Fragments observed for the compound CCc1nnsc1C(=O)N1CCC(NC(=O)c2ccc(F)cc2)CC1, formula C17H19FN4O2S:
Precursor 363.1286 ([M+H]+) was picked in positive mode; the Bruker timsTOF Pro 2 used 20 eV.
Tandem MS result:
strong (>30%): 249.105 123.024
medium (5-30%): 363.130 335.127 206.098 196.080 140.051 113.006 82.065
weak (<5%): 265.083 205.116 168.086
Ion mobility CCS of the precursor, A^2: 185.5
